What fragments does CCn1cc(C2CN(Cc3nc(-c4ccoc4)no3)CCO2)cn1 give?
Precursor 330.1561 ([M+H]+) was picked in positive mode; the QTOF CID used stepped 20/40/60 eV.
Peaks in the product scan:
# 30-100%
194.1294,109.0765
# 5-30%
330.1571,181.1217,123.0921,150.1030,95.0606,139.0869
